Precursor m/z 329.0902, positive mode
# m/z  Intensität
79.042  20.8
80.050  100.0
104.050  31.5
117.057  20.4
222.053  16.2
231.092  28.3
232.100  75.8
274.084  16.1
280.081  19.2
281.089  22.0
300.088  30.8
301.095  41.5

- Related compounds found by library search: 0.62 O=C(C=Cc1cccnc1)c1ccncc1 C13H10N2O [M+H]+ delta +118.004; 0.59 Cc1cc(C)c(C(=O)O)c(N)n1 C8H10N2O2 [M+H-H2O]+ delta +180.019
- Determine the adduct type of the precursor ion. [M+H]+
- Give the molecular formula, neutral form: C18H11F3N2O
- Which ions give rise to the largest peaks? 301.095 C17H12F3N2+; 232.100 C16H12N2+; 80.050 C5H6N+
- Connectivity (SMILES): O=C(C=Cc1ccc2ccc(C(F)(F)F)cc2n1)c1ccncc1
- Instrument: Orbitrap ID-X
- CE: NCE 60%
